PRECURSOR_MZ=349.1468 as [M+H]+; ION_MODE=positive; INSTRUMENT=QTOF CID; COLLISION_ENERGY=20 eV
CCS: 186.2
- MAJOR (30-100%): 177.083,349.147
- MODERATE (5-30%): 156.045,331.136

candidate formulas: C20H17FN4O (+2.5 ppm), C14H19F3N4O3 (-4.0 ppm), C15H24O9 (-7.2 ppm); 72 CHNOPSFCl formulas within 10 ppm
formula: C20H17FN4O
smiles: Cn1c(CCNC(=O)c2ccc3ncccc3c2)nc2c(F)cccc21
